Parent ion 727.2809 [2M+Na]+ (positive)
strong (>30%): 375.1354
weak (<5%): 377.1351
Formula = C17H24N2O4S
Precursor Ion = C34H48N4NaO8S2+
Instrument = Bruker timsTOF Pro 2
Collision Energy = 20/40/60 eV combined
Ccs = 263.0
